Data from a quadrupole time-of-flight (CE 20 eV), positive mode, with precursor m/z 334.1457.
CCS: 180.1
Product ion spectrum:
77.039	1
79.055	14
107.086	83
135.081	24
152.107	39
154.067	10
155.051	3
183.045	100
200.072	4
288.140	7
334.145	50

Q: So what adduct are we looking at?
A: [M+H]+
Q: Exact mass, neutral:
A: 333.1376
Q: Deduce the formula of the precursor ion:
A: C18H21FNO4+
Q: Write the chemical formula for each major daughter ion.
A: 183.045 C9H8FO3+; 152.107 C9H14NO+; 135.081 C9H11O+; 107.086 C8H11+; 79.055 C6H7+
Q: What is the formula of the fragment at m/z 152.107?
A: C9H14NO+
Q: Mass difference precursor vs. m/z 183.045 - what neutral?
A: C9H13NO
Q: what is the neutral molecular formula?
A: C18H20FNO4
Q: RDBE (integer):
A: 9
Q: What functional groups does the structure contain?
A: carboxylic acid; amide; methoxy; benzene ring; aryl fluoride
Q: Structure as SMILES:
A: COc1ccc(C(NC(=O)C2CC3C=CC2CC3)C(=O)O)cc1F
